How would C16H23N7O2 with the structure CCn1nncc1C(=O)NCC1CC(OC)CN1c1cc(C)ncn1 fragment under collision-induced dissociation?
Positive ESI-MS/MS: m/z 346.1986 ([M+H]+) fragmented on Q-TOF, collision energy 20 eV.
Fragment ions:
174.103 3 C10H12N3+
192.114 2 C10H14N3O+
206.130 26 C11H16N3O+
217.109 3 C11H13N4O+
223.156 14 C11H19N4O+
235.156 3
249.135 42 C12H17N4O2+
346.199 100 C16H24N7O2+
CCS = 184.8
